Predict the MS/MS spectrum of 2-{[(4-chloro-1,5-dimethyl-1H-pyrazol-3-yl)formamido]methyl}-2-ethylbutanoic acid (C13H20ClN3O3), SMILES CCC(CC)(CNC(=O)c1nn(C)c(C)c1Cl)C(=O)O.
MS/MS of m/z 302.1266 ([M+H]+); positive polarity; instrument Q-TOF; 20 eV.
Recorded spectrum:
intense, above 30% of base peak	256.1220	174.0434	157.0171	284.1170	186.0437
faint, below 5%	302.1271
CCS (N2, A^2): 166.3
